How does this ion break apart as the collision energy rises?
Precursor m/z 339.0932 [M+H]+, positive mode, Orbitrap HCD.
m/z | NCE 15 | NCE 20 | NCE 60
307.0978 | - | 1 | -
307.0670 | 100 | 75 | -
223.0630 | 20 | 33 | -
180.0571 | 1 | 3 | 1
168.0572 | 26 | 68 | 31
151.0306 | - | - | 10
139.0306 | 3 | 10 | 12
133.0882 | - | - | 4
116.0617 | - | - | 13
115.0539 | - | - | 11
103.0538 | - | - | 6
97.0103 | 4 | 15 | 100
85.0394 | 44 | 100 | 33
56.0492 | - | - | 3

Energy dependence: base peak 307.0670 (C15H16ClN2OS+) at low CE -> 97.0103 (C5H5S+) at high CE.
Q: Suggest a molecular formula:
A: C16H19ClN2O2S
Q: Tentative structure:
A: COC(C)(CNC(=O)NCc1cccs1)c1cccc(Cl)c1
